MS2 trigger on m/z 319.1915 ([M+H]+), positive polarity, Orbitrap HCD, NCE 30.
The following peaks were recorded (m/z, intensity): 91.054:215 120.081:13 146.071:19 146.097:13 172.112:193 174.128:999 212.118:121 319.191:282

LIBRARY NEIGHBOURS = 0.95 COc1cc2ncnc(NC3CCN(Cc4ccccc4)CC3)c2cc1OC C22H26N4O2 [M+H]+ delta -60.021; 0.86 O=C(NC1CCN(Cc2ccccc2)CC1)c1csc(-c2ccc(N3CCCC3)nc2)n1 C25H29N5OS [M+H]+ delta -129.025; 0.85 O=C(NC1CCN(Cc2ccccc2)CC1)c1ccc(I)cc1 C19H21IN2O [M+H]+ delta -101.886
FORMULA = C20H22N4
FRAGMENTS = 212.118 C13H14N3+; 174.128 C12H16N+; 172.112 C12H14N+; 91.054 C7H7+
RDBE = 12
SMILES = c1ccc(CN2CCC(Nc3ncnc4ccccc34)CC2)cc1
NAME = N-(1-benzylpiperidin-4-yl)quinazolin-4-amine
